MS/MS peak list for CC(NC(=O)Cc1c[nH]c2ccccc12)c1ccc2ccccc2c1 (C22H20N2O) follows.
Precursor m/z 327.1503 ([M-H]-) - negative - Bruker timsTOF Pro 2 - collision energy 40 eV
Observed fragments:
	116.0507  17%
	127.0556  49%
	128.0510  80%
	130.0665  100%
	157.0535  6%
	327.1514  25%
Collision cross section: 181.6
